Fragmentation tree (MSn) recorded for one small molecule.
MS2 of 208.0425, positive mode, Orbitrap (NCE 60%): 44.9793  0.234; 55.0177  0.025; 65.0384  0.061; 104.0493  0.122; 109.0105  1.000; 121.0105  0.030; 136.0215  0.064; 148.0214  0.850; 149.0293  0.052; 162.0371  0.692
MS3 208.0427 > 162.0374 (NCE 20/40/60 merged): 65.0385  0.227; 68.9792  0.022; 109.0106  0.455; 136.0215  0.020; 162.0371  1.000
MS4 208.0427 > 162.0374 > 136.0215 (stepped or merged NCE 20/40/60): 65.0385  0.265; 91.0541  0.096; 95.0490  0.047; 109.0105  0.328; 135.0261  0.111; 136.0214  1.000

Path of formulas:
C10H10NO2S+ -(CH2O2)-> C9H8NS+ -(C2H2)-> C7H6NS+
ADDUCT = [M+H]+
FORMULA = C10H9NO2S
SMILES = O=C(O)CCc1nc2ccccc2s1
NAME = 3-(1,3-benzothiazol-2-yl)propanoic acid
